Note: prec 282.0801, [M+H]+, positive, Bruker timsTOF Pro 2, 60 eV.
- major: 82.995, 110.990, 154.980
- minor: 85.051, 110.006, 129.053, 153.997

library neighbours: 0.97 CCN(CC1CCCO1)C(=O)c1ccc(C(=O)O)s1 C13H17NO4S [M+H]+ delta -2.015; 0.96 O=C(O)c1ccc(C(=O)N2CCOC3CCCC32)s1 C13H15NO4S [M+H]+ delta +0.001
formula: C13H15NO4S
precursor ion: C13H16NO4S+
fragments: 154.980 C6H3O3S+; 110.990 C5H3OS+; 82.995 C4H3S+
groups: carboxylic acid, amide, morpholine, thiophene
smiles: O=C(O)c1ccc(C(=O)N2CCOCC2C2CC2)s1
